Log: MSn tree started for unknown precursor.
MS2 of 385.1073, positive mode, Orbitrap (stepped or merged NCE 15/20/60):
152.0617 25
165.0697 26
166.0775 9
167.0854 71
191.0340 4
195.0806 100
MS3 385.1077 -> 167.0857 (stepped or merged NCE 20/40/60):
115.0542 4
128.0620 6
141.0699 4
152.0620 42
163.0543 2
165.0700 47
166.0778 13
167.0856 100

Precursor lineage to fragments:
C24H17O5+ -(C11H6O5)-> C13H11+
Q: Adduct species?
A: [M+H]+
Q: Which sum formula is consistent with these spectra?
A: C24H16O5
Q: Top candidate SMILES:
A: O=C(OC(C(=O)c1ccccc1)c1ccccc1)c1cc2ccccc2oc1=O
